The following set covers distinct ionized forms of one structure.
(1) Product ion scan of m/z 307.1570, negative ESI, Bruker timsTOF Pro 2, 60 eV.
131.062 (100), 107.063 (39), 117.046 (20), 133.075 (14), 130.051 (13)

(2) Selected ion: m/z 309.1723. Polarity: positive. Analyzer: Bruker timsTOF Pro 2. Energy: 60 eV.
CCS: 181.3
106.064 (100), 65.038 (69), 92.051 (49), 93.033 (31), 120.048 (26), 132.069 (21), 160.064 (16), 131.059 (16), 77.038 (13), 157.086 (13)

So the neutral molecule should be 308.1643 from 307.1570 as [M-H]-; 308.1650 from 309.1723 as [M+H]+.
Formula: C18H20N4O
Fragments: from the [M+H]+ precursor, 132.069 C8H8N2+, 131.059 C8H7N2+, 106.064 C7H8N+, 77.038 C6H5+
Smiles: NC1c2ccccc2CC1NC(=O)c1cnc(C)nc1C1CC1
